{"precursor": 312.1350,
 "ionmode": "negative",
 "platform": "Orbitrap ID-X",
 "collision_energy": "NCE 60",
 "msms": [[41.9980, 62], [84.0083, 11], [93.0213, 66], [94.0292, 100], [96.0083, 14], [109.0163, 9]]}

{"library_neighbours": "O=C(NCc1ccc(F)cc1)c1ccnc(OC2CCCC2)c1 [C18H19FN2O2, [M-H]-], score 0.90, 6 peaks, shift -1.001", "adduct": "[M-H]-", "candidate_formulas": "C17H19N3O3 (-1.2 ppm), C9H21ClFN7O2 (-2.1 ppm), C12H28ClN3S2 (+3.1 ppm), C12H22F3N3OS (-4.1 ppm), C11H25Cl2N5O (-4.3 ppm); 18 CHNOPSFCl formulas within 5 ppm", "formula": "C17H19N3O3", "groups": "amide, alcohol, pyridine", "smiles": "O=C(NCC(O)c1ccccn1)c1ccnc(OCC2CC2)c1"}
